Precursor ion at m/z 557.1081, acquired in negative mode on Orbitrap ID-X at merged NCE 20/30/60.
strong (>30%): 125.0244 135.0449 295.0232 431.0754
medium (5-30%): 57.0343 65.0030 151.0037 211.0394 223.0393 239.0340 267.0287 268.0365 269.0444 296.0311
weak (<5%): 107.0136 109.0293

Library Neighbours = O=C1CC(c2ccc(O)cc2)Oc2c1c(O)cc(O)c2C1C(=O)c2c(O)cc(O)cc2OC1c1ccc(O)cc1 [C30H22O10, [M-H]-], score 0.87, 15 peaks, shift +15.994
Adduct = [M-H]-
Neutral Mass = 558.1162
Formula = C30H22O11
Fragments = 431.0754 C24H15O8-; 295.0232 C16H7O6-; 267.0287 C15H7O5-; 135.0449 C8H7O2-; 125.0244 C6H5O3-
Rdbe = 20
Class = Biflavonoids and polyflavonoids
Smiles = c1(C2Oc3cc(O)cc(O)c3C(=O)C2c2c(O)cc(O)c3c2OC(c2ccc(O)cc2)CC3=O)ccc(O)c(O)c1
